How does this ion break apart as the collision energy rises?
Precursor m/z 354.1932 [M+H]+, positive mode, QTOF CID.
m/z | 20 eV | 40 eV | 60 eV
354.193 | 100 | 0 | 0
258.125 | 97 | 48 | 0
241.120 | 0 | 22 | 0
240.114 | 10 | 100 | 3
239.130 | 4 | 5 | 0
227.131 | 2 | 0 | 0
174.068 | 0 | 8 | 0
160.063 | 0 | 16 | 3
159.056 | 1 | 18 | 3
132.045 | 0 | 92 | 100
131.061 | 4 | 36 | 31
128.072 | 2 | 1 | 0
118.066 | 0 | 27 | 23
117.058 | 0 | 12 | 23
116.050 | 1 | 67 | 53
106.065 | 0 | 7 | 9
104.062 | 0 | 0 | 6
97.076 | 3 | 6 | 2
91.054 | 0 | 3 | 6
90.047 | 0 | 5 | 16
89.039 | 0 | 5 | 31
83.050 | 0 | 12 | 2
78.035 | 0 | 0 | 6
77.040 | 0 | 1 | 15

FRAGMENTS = 258.125 C14H16N3O2+, 240.114 C14H14N3O+, 159.056 C9H7N2O+, 131.061 C8H7N2+, 90.047 C7H6+, 89.039 C7H5+, 83.050 C5H7O+, 77.040 C6H5+
FORMULA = C19H23N5O2
SMILES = Cc1cc(C)n(Cc2ccc(-c3noc(C4OCCC4CN)n3)cc2)n1
NAME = 1-[(2S,3S)-2-(3-{4-[(3,5-dimethyl-1H-pyrazol-1-yl)methyl]phenyl}-1,2,4-oxadiazol-5-yl)oxolan-3-yl]methanamine
